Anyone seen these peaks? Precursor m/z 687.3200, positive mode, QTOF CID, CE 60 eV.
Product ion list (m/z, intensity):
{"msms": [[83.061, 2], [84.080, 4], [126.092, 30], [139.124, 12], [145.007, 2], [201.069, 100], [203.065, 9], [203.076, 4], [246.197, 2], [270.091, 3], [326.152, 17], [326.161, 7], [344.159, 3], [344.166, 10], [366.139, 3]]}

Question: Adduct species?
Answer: [2M+H]+
Question: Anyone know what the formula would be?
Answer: C15H25N3O4S
Question: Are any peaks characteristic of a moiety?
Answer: 84.080 = tetrahydropyridinium (piperidine type)
Question: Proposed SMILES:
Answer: N1(S(=O)(=O)c2cn(CCCC)nc2C)CCCC(CC(=O)O)C1
